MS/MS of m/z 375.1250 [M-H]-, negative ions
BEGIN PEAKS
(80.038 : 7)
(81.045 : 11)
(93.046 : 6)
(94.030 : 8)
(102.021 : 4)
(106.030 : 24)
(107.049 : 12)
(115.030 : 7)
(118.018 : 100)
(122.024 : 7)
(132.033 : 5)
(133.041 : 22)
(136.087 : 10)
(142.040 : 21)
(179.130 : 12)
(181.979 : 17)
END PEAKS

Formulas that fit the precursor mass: C16H20N6O3S (+1.4 ppm), C14H22F5N2O2P (-4.3 ppm), C16H17FN6O4 (+7.3 ppm), C13H21ClF4N4O2 (+8.9 ppm); 123 CHNOPSFCl formulas within 10 ppm
Best-fit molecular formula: C16H20N6O3S
Which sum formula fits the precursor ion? C16H19N6O3S-
What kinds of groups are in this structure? tertiary amine; sulfonamide; pyridine; piperazine; imidazole
Assigned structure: CCN1CCN(S(=O)(=O)c2cnc3onc(C)c3c2)CC1c1ncc[nH]1
Instrument: Bruker timsTOF Pro 2
Collision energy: 60 eV
CCS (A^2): 178.9
